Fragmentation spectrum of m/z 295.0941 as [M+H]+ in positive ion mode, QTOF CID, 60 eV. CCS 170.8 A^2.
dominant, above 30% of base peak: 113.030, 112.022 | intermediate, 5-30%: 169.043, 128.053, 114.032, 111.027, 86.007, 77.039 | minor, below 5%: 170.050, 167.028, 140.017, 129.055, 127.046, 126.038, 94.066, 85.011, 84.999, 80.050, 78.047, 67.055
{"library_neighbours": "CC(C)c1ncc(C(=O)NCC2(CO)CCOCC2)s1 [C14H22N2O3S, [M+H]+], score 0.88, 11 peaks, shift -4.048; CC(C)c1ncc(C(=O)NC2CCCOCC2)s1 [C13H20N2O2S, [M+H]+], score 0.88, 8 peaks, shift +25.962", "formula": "C14H18N2OS2", "smiles": "CC(C)c1ncc(C(=O)N(C)C(C)c2cccs2)s1"}
